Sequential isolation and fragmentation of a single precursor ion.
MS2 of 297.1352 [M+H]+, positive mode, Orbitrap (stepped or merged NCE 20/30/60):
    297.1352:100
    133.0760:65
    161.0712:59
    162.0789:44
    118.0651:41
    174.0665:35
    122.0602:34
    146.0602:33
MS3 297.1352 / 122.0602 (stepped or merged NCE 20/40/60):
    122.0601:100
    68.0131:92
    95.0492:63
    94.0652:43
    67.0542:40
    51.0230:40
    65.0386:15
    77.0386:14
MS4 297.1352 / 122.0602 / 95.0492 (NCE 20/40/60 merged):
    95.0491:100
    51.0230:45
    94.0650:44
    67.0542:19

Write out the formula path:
C16H17N4O2+, minus C9H9N3O gives C7H8NO+, minus CHN gives C6H7O+
Q: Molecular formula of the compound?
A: C16H16N4O2
Q: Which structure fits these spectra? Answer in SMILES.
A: Cc1cc(N=Nc2ccc3c(c2)CCC(=O)N3)c(N)cc1O
